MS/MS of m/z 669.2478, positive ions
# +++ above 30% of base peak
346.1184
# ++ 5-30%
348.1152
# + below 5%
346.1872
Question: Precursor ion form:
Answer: [2M+Na]+
Question: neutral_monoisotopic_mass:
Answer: 323.1288
Question: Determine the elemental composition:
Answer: C17H22ClNO3
Question: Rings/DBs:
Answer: 7
Question: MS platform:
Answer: Bruker timsTOF Pro 2
Question: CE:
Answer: 20/40/60 eV combined
Question: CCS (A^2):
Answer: 257.9
